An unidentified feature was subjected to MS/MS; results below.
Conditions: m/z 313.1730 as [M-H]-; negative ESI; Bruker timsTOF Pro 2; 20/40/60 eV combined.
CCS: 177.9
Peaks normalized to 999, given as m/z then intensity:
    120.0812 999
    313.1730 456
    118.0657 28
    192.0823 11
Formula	C19H23FN2O
Smiles	C1CCC2(C1)CC2(C#N)C(=O)NC(CC)Cc1ccc(F)cc1
